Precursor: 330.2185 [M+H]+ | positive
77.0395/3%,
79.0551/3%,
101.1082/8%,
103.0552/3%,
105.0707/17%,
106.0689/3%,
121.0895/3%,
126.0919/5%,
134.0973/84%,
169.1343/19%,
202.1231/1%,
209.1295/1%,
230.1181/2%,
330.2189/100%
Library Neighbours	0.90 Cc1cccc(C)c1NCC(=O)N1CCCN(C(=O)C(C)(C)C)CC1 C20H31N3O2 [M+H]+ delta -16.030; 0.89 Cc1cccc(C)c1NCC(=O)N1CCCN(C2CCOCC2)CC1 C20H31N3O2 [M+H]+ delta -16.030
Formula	C19H27N3O2
Fragments	169.1343 C9H17N2O+, 134.0973 C9H12N+, 126.0919 C7H12NO+, 105.0707 C8H9+, 101.1082 C5H13N2+
Smiles	Cc1cccc(C)c1NCC(=O)N1CCCN(C(=O)C2CC2)CC1
Instrument	Bruker timsTOF Pro 2
Collision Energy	stepped 20/40/60 eV
Ccs	175.2
